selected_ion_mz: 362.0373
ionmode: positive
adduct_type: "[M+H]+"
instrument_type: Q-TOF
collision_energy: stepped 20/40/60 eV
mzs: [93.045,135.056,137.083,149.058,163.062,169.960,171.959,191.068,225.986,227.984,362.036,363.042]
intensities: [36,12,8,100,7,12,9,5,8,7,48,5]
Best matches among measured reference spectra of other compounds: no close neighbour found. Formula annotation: C13H12BrN7O. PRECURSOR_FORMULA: C13H13BrN7O+. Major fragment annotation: 225.986 C9H9BrNO+; 191.068 C7H7N6O+; 169.960 C6H5BrN+; 149.058 C5H5N6+. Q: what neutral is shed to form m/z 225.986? C4H4N6. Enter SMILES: n1nnn2nc(NCCC(=O)Nc3ccc(Br)cc3)ccc12.
